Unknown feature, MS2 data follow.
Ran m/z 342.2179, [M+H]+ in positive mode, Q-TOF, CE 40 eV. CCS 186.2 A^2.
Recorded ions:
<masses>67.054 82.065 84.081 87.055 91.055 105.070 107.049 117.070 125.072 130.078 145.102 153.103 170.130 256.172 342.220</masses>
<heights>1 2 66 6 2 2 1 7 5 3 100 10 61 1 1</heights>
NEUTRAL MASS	341.2103
DIAGNOSTIC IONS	91.055 = benzyl/tropylium, 84.081 = tetrahydropyridinium (piperidine type)
FORMULA	C20H27N3O2
SMILES	O=C(Cc1ccc2c(c1)CCCC2)N1CCC(N2CCNC2=O)CC1
